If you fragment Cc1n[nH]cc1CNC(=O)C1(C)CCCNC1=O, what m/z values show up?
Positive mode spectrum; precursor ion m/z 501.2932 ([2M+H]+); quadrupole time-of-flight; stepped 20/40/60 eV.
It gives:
mz;int;annotation
95.061;999;C5H7N2+
112.076;43;C6H10NO+
157.098;232;C7H13N2O2+
169.097;139;C8H13N2O2+
251.151;730;C12H19N4O2+
CCS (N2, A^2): 217.4
